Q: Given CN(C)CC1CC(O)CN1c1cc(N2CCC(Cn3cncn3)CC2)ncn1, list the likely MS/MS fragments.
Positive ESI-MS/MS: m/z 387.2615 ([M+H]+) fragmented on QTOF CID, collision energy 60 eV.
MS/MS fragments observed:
high (30-100%) at m/z 205.109 [C10H13N4O+]; 273.171 [C15H21N4O+]; 315.193; 342.204 [C17H24N7O+].
mid (5-30%) at m/z 177.089; 187.098 [C10H11N4+]; 189.114 [C10H13N4+]; 203.130 [C11H15N4+]; 215.130 [C12H15N4+]; 219.124 [C11H15N4O+]; 231.124 [C12H15N4O+]; 245.141 [C13H17N4O+]; 255.161 [C15H19N4+]; 259.156 [C14H19N4O+]; 284.162 [C14H18N7+]; 324.194 [C17H22N7+].
